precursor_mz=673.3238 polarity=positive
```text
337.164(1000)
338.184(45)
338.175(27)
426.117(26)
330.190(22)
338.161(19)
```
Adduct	[2M+H]+
Formula	C19H20N4O2
Instrument	Bruker timsTOF Pro 2
Collision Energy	20 eV
Ccs	255.3
